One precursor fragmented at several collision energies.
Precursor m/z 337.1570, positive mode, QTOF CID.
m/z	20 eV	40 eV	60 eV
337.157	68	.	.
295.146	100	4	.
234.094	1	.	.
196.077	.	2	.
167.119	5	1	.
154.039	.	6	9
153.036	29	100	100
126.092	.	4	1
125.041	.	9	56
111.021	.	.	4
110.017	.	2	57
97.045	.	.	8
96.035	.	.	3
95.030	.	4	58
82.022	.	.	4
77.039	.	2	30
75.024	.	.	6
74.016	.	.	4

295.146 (C15H20FN2O3+) dominates at low energy and 153.036 (C8H6FO2+) at high energy.
Question: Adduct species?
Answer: [M+H]+
Question: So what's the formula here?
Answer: C17H21FN2O4
Question: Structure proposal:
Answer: COc1cccc(C(=O)N2CCC3OCCN(C(C)=O)C3C2)c1F
